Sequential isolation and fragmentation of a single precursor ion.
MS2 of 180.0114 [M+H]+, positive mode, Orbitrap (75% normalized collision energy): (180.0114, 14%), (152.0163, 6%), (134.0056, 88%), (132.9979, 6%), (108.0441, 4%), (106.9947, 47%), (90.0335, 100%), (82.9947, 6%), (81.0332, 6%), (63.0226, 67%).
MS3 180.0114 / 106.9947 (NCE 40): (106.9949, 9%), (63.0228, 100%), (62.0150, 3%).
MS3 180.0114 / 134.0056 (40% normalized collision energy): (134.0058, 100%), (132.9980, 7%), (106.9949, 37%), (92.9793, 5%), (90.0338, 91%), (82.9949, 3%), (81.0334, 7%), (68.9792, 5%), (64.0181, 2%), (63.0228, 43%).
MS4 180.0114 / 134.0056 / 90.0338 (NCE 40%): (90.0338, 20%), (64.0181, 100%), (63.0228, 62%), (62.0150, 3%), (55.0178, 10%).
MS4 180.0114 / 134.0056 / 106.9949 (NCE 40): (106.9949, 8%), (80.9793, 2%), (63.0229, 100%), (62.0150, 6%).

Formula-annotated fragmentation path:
C8H6NO2S+, minus CH2O2 gives C7H4NS+, minus CS gives C6H4N+
C8H6NO2S+, minus CH2O2 gives C7H4NS+, minus CHN gives C6H3S+
formula: C8H5NO2S
smiles: O=C(O)c1csc2cccnc12
name: thieno[3,2-b]pyridine-3-carboxylic acid
